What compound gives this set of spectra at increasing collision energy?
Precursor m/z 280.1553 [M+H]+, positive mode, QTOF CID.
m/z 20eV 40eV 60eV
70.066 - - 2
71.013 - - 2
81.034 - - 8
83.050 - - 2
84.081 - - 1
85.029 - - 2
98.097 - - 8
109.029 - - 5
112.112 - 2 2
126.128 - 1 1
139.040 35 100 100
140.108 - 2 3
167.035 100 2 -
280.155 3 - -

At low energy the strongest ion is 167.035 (C8H7O4+), but at high energy 139.040 (C7H7O3+) outgrows it.
Fragments	167.035 C8H7O4+, 139.040 C7H7O3+
Formula	C15H21NO4
Smiles	Cc1cc(=O)c(OCC(=O)N2CC(C)CC(C)C2)co1
